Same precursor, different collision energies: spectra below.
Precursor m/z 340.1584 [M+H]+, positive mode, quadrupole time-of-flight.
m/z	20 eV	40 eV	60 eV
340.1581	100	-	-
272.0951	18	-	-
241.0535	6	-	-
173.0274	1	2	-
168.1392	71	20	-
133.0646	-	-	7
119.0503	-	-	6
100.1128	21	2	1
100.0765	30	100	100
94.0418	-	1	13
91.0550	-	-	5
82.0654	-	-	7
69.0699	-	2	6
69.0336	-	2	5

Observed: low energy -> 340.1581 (C17H26NO4S+) base peak; high energy -> 100.0765 (C5H10NO+) base peak.
fragments	272.0951 C12H18NO4S+, 168.1392 C10H18NO+, 100.1128 C6H14N+, 100.0765 C5H10NO+, 94.0418 C6H6O+
formula	C17H25NO4S
smiles	CN(C(=O)CCCOc1ccc(S(C)(=O)=O)cc1)C1CCCC1
